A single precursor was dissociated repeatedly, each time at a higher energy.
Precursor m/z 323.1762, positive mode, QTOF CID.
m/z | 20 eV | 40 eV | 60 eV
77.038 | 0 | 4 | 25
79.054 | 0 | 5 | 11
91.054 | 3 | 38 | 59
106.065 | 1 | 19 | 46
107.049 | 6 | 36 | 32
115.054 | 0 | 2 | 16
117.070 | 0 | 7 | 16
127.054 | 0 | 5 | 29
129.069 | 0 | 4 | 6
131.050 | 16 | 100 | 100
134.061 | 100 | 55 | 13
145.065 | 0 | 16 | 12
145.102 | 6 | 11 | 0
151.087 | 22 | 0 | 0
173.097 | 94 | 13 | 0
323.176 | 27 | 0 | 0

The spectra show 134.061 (C8H8NO+) as the strongest signal at low energy, with 131.050 (C9H7O+) taking its place at high energy.
Q: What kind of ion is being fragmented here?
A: [M+H]+
Q: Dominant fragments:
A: 173.097 C12H13O+, 151.087 C8H11N2O+, 145.102 C11H13+, 145.065 C10H9O+, 134.061 C8H8NO+, 131.050 C9H7O+, 127.054 C10H7+, 117.070 C9H9+
Q: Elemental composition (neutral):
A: C20H22N2O2
Q: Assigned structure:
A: O=C(CCc1ccccn1)NC1CC2(CCC2)Oc2ccccc21
Q: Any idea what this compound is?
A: N-{3,4-dihydrospiro[1-benzopyran-2,1'-cyclobutan]-4-yl}-3-(pyridin-2-yl)propanamide
